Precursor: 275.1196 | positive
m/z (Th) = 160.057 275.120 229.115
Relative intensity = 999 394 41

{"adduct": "[M+H]+", "formula": "C15H15FN2O2", "fragments": "229.115 C14H14FN2+; 160.057 C10H7FN+", "groups": "carboxylic acid; tertiary amine; benzene ring; pyridine; pyrrolidine; aryl fluoride", "smiles": "O=C(O)C1CCCN1Cc1ccc(F)c2cccnc12", "instrument": "Bruker timsTOF Pro 2", "collision_energy": "20 eV", "ccs": "155.3"}
